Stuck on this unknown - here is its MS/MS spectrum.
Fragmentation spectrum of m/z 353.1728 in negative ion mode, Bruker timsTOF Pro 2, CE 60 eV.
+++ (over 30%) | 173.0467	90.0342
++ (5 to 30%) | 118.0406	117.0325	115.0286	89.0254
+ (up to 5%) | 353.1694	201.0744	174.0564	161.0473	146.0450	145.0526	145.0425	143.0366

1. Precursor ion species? [M-H]-
2. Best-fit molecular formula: C18H22N6O2
3. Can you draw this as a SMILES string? Cc1nn(C)c(C)c1C1OCCC1CNC(=O)c1ccc2[nH]nnc2c1
4. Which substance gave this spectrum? N-{[(2S,3R)-2-(1,3,5-trimethyl-1H-pyrazol-4-yl)oxolan-3-yl]methyl}-1H-1,2,3-benzotriazole-5-carboxamide
